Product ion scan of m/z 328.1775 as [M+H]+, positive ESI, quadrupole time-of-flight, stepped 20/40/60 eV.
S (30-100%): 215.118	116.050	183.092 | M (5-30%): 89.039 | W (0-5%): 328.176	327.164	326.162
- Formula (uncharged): C17H21N5O2
- Name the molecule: 3-{[(2S,4S)-2-(4-ethyl-5-oxo-4,5-dihydro-1H-1,2,4-triazol-3-yl)-4-methoxypyrrolidin-1-yl]methyl}benzonitrile
- Molecular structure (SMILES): CCn1c(C2CC(OC)CN2Cc2cccc(C#N)c2)n[nH]c1=O
